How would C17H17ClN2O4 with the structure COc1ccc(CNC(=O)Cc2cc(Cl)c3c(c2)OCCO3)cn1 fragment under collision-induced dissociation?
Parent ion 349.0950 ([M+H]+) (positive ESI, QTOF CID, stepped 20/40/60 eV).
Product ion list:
30-100%	122.061 [C7H8NO+] 349.096 [C17H18ClN2O4+]
5-30%	94.065 [C6H8N+] 108.044 [C6H6NO+] 165.066 [C8H9N2O2+] 183.021 [C9H8ClO2+]
0-5%	78.034 [C5H4N+] 80.050 [C5H6N+] 110.060 [C6H8NO+] 133.040 [C7H5N2O+] 139.087 [C7H11N2O+] 157.006 [C7H6ClO2+]
CCS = 176.2
